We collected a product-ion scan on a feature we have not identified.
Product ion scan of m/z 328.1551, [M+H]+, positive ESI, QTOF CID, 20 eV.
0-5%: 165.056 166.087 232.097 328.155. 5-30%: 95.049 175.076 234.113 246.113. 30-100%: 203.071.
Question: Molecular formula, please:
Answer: C19H21NO4
Question: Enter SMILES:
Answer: Cc1ccc(CN(C)C(=O)C2CC2c2ccc3c(c2)OCCO3)o1
